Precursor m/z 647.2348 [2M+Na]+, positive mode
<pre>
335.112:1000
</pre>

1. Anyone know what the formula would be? C16H16N4O3
2. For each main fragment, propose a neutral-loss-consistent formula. 335.112 C16H16N4NaO3+
3. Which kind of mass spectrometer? Bruker timsTOF Pro 2
4. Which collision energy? 20 eV
5. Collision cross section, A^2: 255.0
